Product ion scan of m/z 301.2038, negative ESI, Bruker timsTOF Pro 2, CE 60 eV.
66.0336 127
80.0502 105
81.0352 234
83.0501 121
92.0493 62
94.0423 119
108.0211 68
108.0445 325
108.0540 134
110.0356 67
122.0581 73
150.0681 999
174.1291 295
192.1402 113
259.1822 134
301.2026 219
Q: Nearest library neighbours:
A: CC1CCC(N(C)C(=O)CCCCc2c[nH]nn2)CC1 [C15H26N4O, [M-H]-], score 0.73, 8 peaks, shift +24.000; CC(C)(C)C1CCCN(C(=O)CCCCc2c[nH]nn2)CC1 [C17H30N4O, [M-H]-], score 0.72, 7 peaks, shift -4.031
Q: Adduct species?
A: [M-H]-
Q: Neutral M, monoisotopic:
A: 302.2107
Q: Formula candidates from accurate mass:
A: C17H26N4O (+1.4 ppm), C17H34S2 (+2.9 ppm), C16H30O5 (+5.8 ppm); 9 CHNOPSFCl formulas within 10 ppm
Q: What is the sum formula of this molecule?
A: C17H26N4O
Q: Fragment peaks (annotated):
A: 174.1291 C12H16N-; 150.0681 C7H8N3O-; 83.0501 C5H7O-; 81.0352 C5H5O-; 66.0336 C4H4N-
Q: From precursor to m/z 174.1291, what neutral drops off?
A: C5H9N3O
Q: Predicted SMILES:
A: O=C(CCCCc1c[nH]nn1)NC12CC3CC(CC(C3)C1)C2
